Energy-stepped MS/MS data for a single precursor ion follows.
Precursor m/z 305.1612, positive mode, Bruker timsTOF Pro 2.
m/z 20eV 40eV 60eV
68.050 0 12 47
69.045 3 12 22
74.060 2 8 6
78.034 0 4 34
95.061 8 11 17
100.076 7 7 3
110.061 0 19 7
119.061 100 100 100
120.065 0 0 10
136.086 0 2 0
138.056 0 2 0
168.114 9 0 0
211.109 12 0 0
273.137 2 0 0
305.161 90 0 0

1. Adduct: [M+H]+
2. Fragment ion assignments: 211.109 C10H15N2O3+; 119.061 C7H7N2+; 110.061 C6H8NO+; 95.061 C5H7N2+; 78.034 C5H4N+; 69.045 C3H5N2+; 68.050 C4H6N+
3. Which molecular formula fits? C15H20N4O3
4. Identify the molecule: 2-(3,5-dimethyl-1,2-oxazol-4-yl)-1-[(4R)-2-(1H-imidazol-2-yl)-4-methoxypyrrolidin-1-yl]ethan-1-one
5. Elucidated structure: COC1CC(c2ncc[nH]2)N(C(=O)Cc2c(C)noc2C)C1
